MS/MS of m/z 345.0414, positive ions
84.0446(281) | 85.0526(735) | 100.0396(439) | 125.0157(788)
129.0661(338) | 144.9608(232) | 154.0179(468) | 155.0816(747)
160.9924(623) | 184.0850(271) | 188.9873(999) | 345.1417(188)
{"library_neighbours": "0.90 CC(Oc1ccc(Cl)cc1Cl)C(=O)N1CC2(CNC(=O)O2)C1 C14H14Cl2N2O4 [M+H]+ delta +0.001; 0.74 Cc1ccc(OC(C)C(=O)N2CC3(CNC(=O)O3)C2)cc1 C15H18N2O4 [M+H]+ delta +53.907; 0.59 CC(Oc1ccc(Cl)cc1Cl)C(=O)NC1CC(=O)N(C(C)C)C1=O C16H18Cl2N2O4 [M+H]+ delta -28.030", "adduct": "[M+H]+", "candidate_formulas": "C14H14Cl2N2O4 (+3.1 ppm), C20H8O6 (+5.9 ppm), C12H18ClFO4S2 (+6.4 ppm), C14H13FO7S (-7.2 ppm), C14H9N4O5P (+8.9 ppm); 132 CHNOPSFCl formulas within 10 ppm", "formula": "C14H14Cl2N2O4", "fragments": "188.9873 C8H7Cl2O+; 155.0816 C7H11N2O2+; 125.0157 C7H6Cl+", "diagnostic_ions": "125.0157 = chlorobenzyl", "name": "2-[2-(3,4-dichlorophenoxy)propanoyl]-5-oxa-2,7-diazaspiro[3.4]octan-6-one", "smiles": "CC(Oc1ccc(Cl)c(Cl)c1)C(=O)N1CC2(CNC(=O)O2)C1", "instrument": "Bruker timsTOF Pro 2", "collision_energy": "40 eV"}
